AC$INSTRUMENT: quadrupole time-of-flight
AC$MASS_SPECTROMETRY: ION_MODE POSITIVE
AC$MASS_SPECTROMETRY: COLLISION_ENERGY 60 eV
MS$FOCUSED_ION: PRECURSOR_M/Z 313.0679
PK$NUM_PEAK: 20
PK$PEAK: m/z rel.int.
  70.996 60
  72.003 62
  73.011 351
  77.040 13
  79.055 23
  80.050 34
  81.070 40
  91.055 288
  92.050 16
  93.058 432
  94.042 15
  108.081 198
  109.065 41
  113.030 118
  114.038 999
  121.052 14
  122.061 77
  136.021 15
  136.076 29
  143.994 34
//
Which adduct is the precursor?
[M+H]+
What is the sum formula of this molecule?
C13H16N2O3S2
What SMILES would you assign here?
c1cc(CC)cc(NS(=O)(=O)c2sc(C)nc2C)c1O
